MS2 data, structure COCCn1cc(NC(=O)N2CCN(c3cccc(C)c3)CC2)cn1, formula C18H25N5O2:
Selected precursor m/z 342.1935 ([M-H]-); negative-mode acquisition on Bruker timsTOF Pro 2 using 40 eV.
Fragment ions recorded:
strong (>30%): 108.021 [C4H2N3O-] 166.064 [C7H8N3O2-] 175.123 [C11H15N2-]
medium (5-30%): 92.023 106.066 [C7H8N-] 107.012 107.026 [C5H3N2O-] 120.081 [C8H10N-] 134.036 [C6H4N3O-] 146.097 [C10H12N-]
Ion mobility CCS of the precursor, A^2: 198.9
